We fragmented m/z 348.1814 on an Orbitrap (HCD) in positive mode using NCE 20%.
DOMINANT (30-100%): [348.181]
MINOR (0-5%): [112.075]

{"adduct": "[M+H]+", "candidate_formulas": "C14H28F3NO3S (-0.2 ppm), C16H26FNO6 (-0.8 ppm), C20H21N5O (-1.4 ppm); 20 CHNOPSFCl formulas within 5 ppm", "formula": "C20H21N5O", "smiles": "c1cc(-c2c(C(=O)N3CCCCC3)nnn2Cc2ccccc2)ccn1"}
